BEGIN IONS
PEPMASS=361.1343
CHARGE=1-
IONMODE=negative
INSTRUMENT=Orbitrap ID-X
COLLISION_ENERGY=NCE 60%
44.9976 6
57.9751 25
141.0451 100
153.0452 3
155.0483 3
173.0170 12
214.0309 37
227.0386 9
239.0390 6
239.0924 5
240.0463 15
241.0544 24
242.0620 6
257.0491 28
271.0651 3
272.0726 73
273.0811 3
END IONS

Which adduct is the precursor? [M+HCOO]-. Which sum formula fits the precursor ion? C17H21N4O3S-. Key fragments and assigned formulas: 273.0811 C13H13N4OS-; 257.0491 C12H9N4OS-; 241.0544 C12H9N4S-; 239.0390 C12H7N4S-; 227.0386 C11H7N4S-. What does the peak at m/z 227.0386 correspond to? C11H7N4S-. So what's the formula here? C16H20N4OS. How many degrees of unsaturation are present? 9. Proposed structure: COCCn1c(SC(C)C)nnc1-c1c[nH]c2ccccc12.
